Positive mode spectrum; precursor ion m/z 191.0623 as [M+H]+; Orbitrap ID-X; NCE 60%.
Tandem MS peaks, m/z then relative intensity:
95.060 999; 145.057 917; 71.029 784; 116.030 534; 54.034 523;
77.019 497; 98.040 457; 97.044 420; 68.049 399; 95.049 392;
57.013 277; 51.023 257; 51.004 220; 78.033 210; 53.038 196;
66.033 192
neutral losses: CH2O2 (formic acid (or H2O + CO)) to 145.057
formula: C7H8F2N2O2
rdbe: 4
smiles: Cc1cc(C(F)F)nn1CC(=O)O
